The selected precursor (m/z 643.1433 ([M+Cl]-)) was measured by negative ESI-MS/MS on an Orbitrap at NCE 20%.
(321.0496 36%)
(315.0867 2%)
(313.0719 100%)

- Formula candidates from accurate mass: C25H27ClF6N6O3 (+0.3 ppm), C32H26FN6O4P (+0.3 ppm), C28H32O15 (-0.4 ppm), C17H31F2N8O12P (-4.6 ppm); 468 CHNOPSFCl formulas within 5 ppm
- Provide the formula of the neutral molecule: C28H32O15
- Main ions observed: 313.0719 C17H13O6-
- Predicted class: Phenylpropanoids and polyketides > Isoflavonoids
- Identified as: Kakkalide
- SMILES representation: COc1ccc(-c2coc3cc(OC4OC(COC5OCC(O)C(O)C5O)C(O)C(O)C4O)c(OC)c(O)c3c2=O)cc1
- Organism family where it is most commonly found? Fabaceae
